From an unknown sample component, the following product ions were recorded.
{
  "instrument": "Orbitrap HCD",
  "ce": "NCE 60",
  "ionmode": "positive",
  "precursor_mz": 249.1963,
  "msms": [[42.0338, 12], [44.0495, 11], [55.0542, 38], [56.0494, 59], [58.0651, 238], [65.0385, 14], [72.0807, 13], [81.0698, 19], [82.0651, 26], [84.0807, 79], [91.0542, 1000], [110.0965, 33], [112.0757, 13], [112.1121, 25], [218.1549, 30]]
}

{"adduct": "[M+H]+", "neutral_mass": "248.1889", "precursor_ion": "C15H25N2O+", "fragments": "218.1549 C14H20NO+, 110.0965 C7H12N+, 91.0542 C7H7+, 84.0807 C5H10N+, 58.0651 C3H8N+, 56.0494 C3H6N+, 55.0542 C4H7+", "neutral_losses": "CH5N (methylamine) to 218.1549", "diagnostic_ions": "91.0542 = benzyl/tropylium; 84.0807 = tetrahydropyridinium (piperidine type)", "formula": "C15H24N2O", "rdbe": "5", "groups": "secondary amine, tertiary amine, benzene ring, piperidine", "smiles": "CNCCN1CCC(OCc2ccccc2)CC1"}
